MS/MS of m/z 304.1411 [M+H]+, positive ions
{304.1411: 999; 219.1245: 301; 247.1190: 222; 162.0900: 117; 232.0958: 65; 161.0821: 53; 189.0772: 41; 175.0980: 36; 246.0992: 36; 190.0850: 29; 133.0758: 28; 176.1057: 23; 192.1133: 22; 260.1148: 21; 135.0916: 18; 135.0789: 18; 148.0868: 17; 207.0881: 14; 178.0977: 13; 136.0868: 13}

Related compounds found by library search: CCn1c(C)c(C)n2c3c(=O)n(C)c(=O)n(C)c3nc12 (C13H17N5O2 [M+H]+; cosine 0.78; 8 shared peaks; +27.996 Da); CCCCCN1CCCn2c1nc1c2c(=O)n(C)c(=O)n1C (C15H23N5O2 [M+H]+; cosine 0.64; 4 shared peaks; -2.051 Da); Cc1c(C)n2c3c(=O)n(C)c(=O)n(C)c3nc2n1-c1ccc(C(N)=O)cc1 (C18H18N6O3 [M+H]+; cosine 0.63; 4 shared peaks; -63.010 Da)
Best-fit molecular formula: C14H17N5O3
Major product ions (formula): 246.0992 C11H12N5O2+
Molecular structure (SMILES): CC(=O)Cn1c(C)c(C)n2c3c(=O)n(C)c(=O)n(C)c3nc12
Which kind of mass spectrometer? Orbitrap ID-X
CE: merged NCE 20/45/60
